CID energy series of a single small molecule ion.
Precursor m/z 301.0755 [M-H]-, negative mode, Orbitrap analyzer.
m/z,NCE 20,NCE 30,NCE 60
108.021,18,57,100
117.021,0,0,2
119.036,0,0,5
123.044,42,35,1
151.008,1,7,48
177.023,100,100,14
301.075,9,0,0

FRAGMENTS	151.008 C5H3N4S-; 108.021 C6H4O2-
FORMULA	C14H14N4O2S
CLASS	Organoheterocyclic compounds / Imidazopyrimidines
NAME	6-[2-(4-methoxyphenoxy)ethylsulfanyl]-7H-purine
SMILES	COc1ccc(OCCSc2ncnc3nc[nH]c23)cc1
